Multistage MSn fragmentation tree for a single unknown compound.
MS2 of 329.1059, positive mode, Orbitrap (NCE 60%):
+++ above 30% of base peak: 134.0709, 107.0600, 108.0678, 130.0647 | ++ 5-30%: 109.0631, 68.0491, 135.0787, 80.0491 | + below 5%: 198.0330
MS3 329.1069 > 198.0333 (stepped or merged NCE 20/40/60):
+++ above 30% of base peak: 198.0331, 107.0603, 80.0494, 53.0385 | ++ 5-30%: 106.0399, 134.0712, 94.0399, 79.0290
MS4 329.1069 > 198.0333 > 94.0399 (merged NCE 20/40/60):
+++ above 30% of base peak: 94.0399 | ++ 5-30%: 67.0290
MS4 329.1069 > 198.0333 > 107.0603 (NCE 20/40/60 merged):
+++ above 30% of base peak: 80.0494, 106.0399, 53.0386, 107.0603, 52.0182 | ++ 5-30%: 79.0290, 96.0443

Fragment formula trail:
C16H17N4O2S+ -(C9H9N)-> C7H8N3O2S+ -(C3H4O2S)-> C4H4N3+
C16H17N4O2S+ -(C9H9N)-> C7H8N3O2S+ -(CHNO2S)-> C6H7N2+
- What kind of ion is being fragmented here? [M+H]+
- Which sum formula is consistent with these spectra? C16H16N4O2S
- Output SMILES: Cn1ccc2cccc(S(=O)(=O)Nc3cnc(C4CC4)nc3)c21
